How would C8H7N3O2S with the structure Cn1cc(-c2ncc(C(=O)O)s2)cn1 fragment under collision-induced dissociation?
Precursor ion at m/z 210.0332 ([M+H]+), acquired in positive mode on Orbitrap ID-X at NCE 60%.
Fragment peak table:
42.0338 37
54.0337 17
57.9871 15
58.9949 75
70.0286 16
86.0058 25 C3H4NS+
98.0058 100
110.0058 43
112.0215 17
116.0164 23
124.0089 27
125.0167 56
141.9958 18
153.9957 19
169.0067 13
